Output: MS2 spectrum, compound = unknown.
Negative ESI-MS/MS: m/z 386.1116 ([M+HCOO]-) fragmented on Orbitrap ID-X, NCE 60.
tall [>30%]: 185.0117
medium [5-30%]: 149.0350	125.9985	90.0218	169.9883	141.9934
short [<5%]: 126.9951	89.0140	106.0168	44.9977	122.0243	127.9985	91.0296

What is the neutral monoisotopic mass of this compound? 341.1142. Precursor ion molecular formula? C16H21ClN3O6-. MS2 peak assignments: 185.0117 C7H6ClN2O2-, 149.0350 C7H5N2O2-, 125.9985 C5H3ClN2-. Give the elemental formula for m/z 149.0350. C7H5N2O2-. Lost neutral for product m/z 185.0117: C9H15NO4. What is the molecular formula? C15H20ClN3O4. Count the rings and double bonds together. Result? 7. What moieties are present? ester; methoxy; urea; pyridine; aryl chloride. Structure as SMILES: COC(=O)c1ncc(NC(=O)NCC2CCCC(C)O2)cc1Cl.
